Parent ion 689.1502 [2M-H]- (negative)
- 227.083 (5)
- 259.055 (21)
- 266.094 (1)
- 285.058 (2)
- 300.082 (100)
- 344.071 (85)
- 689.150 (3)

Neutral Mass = 345.0783
Formula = C16H15N3O4S
Precursor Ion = C32H29N6O8S2-
Fragments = 344.071 C16H14N3O4S-
Smiles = CN1C(=O)CCc2cc(C(=O)NCc3nc(C(=O)O)cs3)ccc21
Instrument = Bruker timsTOF Pro 2
Collision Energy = 20/40/60 eV combined
Ccs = 251.6
